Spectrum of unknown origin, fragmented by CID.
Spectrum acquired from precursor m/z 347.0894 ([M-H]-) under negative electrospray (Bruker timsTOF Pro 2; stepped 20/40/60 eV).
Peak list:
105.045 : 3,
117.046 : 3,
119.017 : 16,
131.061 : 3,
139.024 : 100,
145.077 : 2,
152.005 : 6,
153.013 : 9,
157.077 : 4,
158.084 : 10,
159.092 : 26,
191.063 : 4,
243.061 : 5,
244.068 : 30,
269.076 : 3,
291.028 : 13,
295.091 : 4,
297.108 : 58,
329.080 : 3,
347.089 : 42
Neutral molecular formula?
C14H21FN2O3S2
Identify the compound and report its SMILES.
O=S(=O)(CCCCF)Nc1ccc(N=S2(=O)CCCC2)cc1
Molecule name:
4-fluoro-N-{4-[(1-oxo-1lambda6-thiolan-1-ylidene)amino]phenyl}butane-1-sulfonamide
